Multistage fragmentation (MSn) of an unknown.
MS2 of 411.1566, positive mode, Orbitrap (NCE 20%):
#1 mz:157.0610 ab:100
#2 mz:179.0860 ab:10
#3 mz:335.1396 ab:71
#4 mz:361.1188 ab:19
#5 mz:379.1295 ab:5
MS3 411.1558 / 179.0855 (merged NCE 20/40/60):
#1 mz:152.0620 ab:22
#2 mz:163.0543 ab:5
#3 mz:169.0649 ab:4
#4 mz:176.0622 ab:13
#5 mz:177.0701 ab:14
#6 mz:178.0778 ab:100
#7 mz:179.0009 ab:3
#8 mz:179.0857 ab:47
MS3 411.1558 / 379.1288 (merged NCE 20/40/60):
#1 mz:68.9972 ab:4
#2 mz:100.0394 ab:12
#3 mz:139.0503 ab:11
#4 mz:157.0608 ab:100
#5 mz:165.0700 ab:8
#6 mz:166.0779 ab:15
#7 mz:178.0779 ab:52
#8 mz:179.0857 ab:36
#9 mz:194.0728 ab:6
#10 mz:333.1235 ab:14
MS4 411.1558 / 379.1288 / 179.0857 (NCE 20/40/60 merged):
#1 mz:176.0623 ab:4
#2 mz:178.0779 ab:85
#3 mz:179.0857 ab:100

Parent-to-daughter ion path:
C22H23N2O6+, minus C8H12N2O6 gives C14H11+
C22H23N2O6+, minus CH4O gives C21H19N2O5+, minus C7H8N2O5 gives C14H11+
So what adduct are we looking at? [M+H]+
Empirical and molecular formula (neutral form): C22H22N2O6
Propose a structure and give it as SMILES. COc1cc(OC)nc(OC(C(=O)O)C(OC)(c2ccccc2)c2ccccc2)n1
Structure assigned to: Darusentan
